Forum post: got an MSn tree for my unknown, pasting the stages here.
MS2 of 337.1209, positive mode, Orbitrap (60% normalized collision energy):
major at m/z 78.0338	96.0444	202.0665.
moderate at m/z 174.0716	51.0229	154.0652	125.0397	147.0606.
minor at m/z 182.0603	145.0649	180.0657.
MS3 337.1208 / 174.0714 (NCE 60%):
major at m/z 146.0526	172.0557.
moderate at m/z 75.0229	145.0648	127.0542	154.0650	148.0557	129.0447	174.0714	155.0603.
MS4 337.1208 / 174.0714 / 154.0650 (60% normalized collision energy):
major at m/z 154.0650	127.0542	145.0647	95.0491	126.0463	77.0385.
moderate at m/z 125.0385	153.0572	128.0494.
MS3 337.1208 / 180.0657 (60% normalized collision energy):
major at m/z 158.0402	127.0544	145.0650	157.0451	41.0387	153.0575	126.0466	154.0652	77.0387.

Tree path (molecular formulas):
C17H14FN6O+, minus C6H5N5O gives C11H9FN+, minus FH gives C11H8N+
adduct: [M+H]+
formula: C17H13FN6O
smiles: Fc1cc(CNc2ncnc3[nH]ncc23)ccc1Oc1cccnc1
